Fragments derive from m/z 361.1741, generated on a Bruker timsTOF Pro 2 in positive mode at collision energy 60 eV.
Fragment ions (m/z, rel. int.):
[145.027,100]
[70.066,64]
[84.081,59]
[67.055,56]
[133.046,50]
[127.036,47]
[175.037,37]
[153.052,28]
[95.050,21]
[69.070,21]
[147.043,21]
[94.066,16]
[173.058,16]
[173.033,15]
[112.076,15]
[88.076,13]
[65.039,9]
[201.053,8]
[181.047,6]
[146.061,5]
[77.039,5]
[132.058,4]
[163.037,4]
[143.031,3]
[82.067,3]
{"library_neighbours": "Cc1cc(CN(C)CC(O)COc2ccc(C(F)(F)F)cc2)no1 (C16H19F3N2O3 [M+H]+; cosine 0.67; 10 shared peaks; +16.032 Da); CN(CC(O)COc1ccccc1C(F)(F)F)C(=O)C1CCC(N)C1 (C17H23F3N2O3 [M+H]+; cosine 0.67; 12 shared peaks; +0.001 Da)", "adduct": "[M+H]+", "candidate_formulas": "C17H23F3N2O3 (+2.1 ppm), C15H25F5N2S (+2.7 ppm), C12H26F2N4O4S (+7.1 ppm); 70 CHNOPSFCl formulas within 10 ppm", "formula": "C17H23F3N2O3", "smiles": "N(C)(CC(O)COc1ccc(C(F)(F)F)cc1)C(=O)C1CCCC1N"}
